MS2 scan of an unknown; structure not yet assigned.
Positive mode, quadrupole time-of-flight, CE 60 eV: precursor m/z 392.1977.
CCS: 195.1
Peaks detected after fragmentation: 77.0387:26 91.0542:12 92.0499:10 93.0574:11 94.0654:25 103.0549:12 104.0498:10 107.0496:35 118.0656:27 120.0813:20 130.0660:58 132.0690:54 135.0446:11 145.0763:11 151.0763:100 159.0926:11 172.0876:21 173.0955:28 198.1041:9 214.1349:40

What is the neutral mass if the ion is [M+H]+? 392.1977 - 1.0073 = 391.1904 Da.
78 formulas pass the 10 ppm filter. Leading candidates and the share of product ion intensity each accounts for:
C16H25N9OS +0.4 ppm, 100%
C20H26FN3O4 -0.8 ppm, 100%
C23H25N3O3 +2.1 ppm, 100%
C18H26ClN7O +4.3 ppm, 100%
C17H26N7O2P +4.8 ppm, 100%
Equal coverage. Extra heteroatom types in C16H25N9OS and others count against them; C23H25N3O3 stands (+2.1 ppm, RDBE 13).
Main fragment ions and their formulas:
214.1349 C13H16N3+, loss of C10H10O3
172.0876 C10H10N3+, loss of C13H16O3
151.0763 C9H11O2+, loss of C14H15N3O
120.0813 C8H10N+, loss of C15H16N2O3
118.0656 C8H8N+, loss of C15H18N2O3
107.0496 C7H7O+, loss of C16H19N3O2; hydroxybenzyl
103.0549 C8H7+, loss of C15H19N3O3
91.0542 C7H7+, loss of C16H19N3O3; benzyl/tropylium
77.0387 C6H5+, loss of C17H21N3O3; phenyl
Suggested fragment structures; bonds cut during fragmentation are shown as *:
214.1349 *Nc1c(C)c(C2CC2)nn1-c1ccccc1
172.0876 *Nc1c(C)c(*)nn1-c1ccccc1
151.0763 *Cc1ccc(OC)c(OC)c1
77.0387 *c1ccccc1
Thus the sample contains N-(3-cyclopropyl-4-methyl-1-phenyl-1H-pyrazol-5-yl)-2-(3,4-dimethoxyphenyl)acetamide (C23H25N3O3), drawn as COc1ccc(CC(=O)Nc2c(C)c(C3CC3)nn2-c2ccccc2)cc1OC.
